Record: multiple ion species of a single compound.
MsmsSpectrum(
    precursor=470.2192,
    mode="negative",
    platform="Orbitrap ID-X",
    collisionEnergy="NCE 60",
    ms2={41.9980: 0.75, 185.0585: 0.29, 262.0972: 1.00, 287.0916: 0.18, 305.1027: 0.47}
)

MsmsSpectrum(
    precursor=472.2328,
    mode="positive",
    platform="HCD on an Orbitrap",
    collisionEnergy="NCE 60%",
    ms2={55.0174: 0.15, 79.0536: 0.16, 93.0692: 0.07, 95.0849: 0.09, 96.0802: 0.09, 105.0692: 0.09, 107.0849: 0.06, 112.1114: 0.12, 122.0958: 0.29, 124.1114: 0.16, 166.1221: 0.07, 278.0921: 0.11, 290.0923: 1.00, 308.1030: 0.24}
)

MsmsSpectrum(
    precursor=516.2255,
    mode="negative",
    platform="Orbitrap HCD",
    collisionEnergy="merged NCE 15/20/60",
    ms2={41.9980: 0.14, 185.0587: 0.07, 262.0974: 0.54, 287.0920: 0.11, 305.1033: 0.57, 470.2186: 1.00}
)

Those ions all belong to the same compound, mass 471.2265 from 470.2192 as [M-H]-; 471.2255 from 472.2328 as [M+H]+; 471.2273 from 516.2255 as [M+HCOO]-.
{"formula": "C27H29N5O3", "fragments": "from the [M+HCOO]- precursor, 470.2186 C27H28N5O3-; 305.1033 C17H13N4O2-; 262.0974 C16H12N3O-; 185.0587 C10H7N3O-; 41.9980 CNO-", "class": "Benzenoids > Benzene and substituted derivatives > Diphenylethers", "name": "Zanubrutinib", "smiles": "C=CC(=O)N1CCC(C2CCNc3c(C(N)=O)c(-c4ccc(Oc5ccccc5)cc4)nn32)CC1"}
